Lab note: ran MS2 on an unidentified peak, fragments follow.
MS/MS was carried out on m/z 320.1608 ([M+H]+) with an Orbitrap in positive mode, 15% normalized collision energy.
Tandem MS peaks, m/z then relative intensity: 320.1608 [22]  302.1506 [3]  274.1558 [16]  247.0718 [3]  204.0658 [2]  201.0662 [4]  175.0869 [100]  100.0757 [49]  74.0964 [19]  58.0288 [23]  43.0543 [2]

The [M+H]+ assignment implies a neutral mass of 320.1608 - 1.0073 = 319.1535 Da.
Formula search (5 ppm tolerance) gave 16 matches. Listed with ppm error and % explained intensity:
C16H21N3O4 +1.0 ppm, 100%
C9H21N9O2S -1.2 ppm, 52%
C14H23F2N3OS +1.7 ppm, 46%
C11H24F3N3O2S -1.9 ppm, 51%
Result: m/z 175.0869 explained (C10H11N2O+, C16H21N3O4); not explained (C9H21N9O2S).
Fragment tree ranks C16H21N3O4 first (+1.0 ppm, RDBE 8).
Explaining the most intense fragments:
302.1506 C16H20N3O3+, loss of water (H2O)
274.1558 C15H20N3O2+, loss of formic acid (or H2O + CO) (CH2O2)
247.0718 C12H11N2O4+, loss of C4H11N
201.0662 C11H9N2O2+, loss of C5H13NO2
175.0869 C10H11N2O+, loss of C6H11NO3
100.0757 C5H10NO+, loss of C11H12N2O3
74.0964 C4H12N+, loss of C12H10N2O4
58.0288 C2H4NO+, loss of C14H18N2O3
Fragment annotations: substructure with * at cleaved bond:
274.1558 *C(Cc1c[nH]c2ccc(O)cc12)NC(=O)N(C)C(C)C
247.0718 *C(=O)NC(Cc1c[nH]c2ccc(O)cc12)C(=O)O
175.0869 *NC(*)Cc1c[nH]c2ccc(O)cc12
100.0757 *C(=O)N(C)C(C)C
What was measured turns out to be c1c(O)ccc2[nH]cc(CC(NC(=O)N(C)C(C)C)C(=O)O)c12, i.e. C16H21N3O4.
